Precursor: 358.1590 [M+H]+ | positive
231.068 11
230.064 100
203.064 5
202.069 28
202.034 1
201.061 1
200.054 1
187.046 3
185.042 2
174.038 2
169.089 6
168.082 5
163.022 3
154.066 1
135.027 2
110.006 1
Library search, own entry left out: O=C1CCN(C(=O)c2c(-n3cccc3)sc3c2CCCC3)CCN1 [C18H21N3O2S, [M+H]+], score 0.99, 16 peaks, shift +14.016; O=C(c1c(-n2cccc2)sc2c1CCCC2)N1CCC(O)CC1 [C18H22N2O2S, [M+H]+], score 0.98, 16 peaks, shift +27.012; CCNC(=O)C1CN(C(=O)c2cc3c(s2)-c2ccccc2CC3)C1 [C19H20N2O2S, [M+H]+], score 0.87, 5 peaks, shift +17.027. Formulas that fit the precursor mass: C14H26F2NO5P (+0.2 ppm), C19H23N3O2S (+1.8 ppm), C13H26Cl2FN5O (+5.3 ppm), C14H29FNO4PS (-6.1 ppm); 68 CHNOPSFCl formulas within 10 ppm. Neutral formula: C19H23N3O2S. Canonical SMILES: CN1CCCN(C(=O)c2c(-n3cccc3)sc3c2CCCC3)CC1=O. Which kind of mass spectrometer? Bruker timsTOF Pro 2. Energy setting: 40 eV. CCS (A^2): 179.2.
